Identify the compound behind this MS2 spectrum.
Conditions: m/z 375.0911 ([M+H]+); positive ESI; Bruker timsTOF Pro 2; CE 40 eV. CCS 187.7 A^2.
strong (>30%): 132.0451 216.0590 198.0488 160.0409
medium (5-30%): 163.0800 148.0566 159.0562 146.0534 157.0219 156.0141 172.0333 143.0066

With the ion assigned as [M+H]+, the free molecule has mass 375.0911 - 1.0073 = 374.0838.
Searched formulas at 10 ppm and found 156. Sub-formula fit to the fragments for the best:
C14H13F3N4O5 +0.1 ppm, 100%
C19H16ClFN2O3 +1.3 ppm, 100%
C10H12F2N10O2S +1.3 ppm, 100%
Both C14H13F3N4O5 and C19H16ClFN2O3 rationalize the MS/MS pattern to the same extent, and the correct formula is C19H16ClFN2O3 (+1.3 ppm, RDBE 12).
Given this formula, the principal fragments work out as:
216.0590 C10H12ClFNO+, loss of C9H5NO2
198.0488 C10H10ClFN+, loss of C9H7NO3
172.0333 C8H8ClFN+, loss of C11H9NO3
163.0800 C10H10FN+, loss of C9H7ClNO3
157.0219 C8H7ClF+, loss of C11H10N2O3
156.0141 C8H6ClF+, loss of C11H11N2O3
148.0566 C9H7FN+, loss of C10H10ClNO3
146.0534 C10H7F+, loss of C9H10ClN2O3
143.0066 C7H5ClF+, loss of C12H12N2O3
Q: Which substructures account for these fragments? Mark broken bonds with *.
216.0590 *N1CCOC(c2ccc(F)c(Cl)c2)C1
157.0219 *CC(*)c1ccc(F)c(Cl)c1
156.0141 *CC(*)c1ccc(F)c(Cl)c1
143.0066 *C(*)c1ccc(F)c(Cl)c1
Formula C19H16ClFN2O3 - structure O=C(Cc1noc2ccccc12)N1CCOC(c2ccc(F)c(Cl)c2)C1.
Mirror-image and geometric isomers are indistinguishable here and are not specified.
